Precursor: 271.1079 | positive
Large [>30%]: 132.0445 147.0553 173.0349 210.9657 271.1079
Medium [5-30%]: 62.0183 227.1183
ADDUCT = [M+H-2H2O]+
FORMULA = C15H18N2O5
CLASS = Benzenoids > Benzene and substituted derivatives > Benzoic acids and derivatives
GROUPS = carboxylic acid; amide; benzene ring
SMILES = O=C(O)CCCCCC(=O)NN=Cc1ccccc1C(=O)O
NAME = IDE1
INSTRUMENT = Orbitrap ID-X
COLLISION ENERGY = NCE 20%
